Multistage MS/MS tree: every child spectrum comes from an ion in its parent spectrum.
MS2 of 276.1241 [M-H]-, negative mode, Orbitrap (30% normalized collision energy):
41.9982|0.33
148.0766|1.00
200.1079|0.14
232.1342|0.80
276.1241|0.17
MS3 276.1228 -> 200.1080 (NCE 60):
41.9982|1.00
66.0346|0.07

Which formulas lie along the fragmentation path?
C15H18NO4- -(C2H4O3)-> C13H14NO-
- what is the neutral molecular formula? C15H19NO4
- Output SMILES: O(C)C1(C(=O)O)CCN(C(=O)c2ccccc2CC)C1
